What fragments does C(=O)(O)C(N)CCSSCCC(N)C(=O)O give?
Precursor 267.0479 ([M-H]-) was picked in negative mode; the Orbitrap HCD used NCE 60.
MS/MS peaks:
strong (>30%): 70.996 72.009
medium (5-30%): 88.022 114.985
